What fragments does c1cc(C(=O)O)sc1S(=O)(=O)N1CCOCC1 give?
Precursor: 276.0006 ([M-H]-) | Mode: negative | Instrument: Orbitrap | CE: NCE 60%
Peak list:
M/Z       abundance
56.980    100
63.962    26
64.970    35
80.980    34
81.988    2
97.983    17
150.022   10
